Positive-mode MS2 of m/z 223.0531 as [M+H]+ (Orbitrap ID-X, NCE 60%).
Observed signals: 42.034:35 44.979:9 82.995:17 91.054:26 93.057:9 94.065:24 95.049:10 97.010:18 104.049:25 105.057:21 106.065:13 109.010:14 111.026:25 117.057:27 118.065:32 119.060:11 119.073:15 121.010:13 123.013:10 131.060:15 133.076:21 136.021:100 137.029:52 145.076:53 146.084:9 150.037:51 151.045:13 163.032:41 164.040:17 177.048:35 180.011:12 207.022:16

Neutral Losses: CH2O2 (formic acid (or H2O + CO)) to 177.048
Formula: C10H10N2O2S
Smiles: c1(C)cc(C(=O)O)sc1-c1cnn(C)c1
Name: 4-methyl-5-(1-methyl-1H-pyrazol-4-yl)thiophene-2-carboxylic acid
